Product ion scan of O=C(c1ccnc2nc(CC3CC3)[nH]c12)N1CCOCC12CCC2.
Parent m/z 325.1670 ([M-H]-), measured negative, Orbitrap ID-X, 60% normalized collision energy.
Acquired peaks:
172.0873/1.00 [C10H10N3-] 131.0483/0.50 [C7H5N3-]
171.0795/0.28 [C10H9N3-] 214.0979/0.11 [C12H12N3O-]
216.0771/0.11 [C11H10N3O2-] 253.1088/0.09 [C14H13N4O-]
251.1297/0.09 [C15H15N4-]
